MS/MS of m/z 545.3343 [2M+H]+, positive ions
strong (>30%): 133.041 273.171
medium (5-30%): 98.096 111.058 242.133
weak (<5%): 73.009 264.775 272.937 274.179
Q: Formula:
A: C15H20N4O
Q: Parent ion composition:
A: C30H41N8O2+
Q: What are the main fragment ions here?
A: 273.171 C15H21N4O+, 133.041 C7H5N2O+, 98.096 C6H12N+
Q: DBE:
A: 8
Q: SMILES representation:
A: CN1C2CCC1CN(C(=O)c1cc(C#N)cn1C)CC2
Q: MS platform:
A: Bruker timsTOF Pro 2
Q: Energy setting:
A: stepped 20/40/60 eV
Q: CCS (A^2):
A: 236.1
